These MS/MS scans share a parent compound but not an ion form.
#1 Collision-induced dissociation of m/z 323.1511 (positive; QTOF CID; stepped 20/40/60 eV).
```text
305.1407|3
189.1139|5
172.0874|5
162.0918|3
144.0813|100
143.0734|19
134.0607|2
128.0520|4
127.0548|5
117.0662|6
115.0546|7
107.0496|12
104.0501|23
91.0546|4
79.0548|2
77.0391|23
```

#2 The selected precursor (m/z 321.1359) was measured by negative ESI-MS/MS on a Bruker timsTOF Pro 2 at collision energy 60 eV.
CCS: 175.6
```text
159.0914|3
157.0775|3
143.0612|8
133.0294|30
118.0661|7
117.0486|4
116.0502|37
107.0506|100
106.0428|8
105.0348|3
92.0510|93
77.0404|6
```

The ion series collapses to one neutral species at 322.1438 from 323.1511 as [M+H]+; 322.1432 from 321.1359 as [M-H]-.
formula: C18H18N4O2
fragments: from the [M+H]+ precursor, 144.0813 C10H10N+; 143.0734 C10H9N+; 107.0496 C7H7O+; 104.0501 C7H6N+; 77.0391 C6H5+
smiles: n1nc(C(C)NC(=O)Cc2ccccc2O)cn1-c1ccccc1
